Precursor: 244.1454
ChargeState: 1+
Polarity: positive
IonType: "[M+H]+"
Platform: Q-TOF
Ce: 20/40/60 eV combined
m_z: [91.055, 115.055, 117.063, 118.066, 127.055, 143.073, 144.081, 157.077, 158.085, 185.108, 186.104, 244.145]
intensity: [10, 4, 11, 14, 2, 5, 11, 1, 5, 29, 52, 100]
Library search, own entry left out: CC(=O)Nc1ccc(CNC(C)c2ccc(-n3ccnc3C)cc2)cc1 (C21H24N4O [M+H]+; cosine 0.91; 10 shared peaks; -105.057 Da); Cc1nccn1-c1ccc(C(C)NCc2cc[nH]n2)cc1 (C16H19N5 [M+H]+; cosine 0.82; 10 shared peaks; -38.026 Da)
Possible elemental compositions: C11H18FN3O2 (-0.7 ppm), C6H19ClFN7 (+2.8 ppm), C12H22NO2P (-2.8 ppm), C14H17N3O (+4.0 ppm), C9H17F4N3 (+9.3 ppm); 8 CHNOPSFCl formulas within 10 ppm
Which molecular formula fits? C14H17N3O
Annotated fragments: 186.104 C11H12N3+; 185.108 C12H13N2+; 158.085 C10H10N2+; 144.081 C10H10N+; 143.073 C10H9N+; 118.066 C8H8N+; 91.055 C7H7+
How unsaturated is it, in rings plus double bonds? 8
Annotation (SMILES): CC(=O)NC(C)c1ccc(-n2ccnc2C)cc1
Title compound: N-{1-[4-(2-methyl-1H-imidazol-1-yl)phenyl]ethyl}acetamide
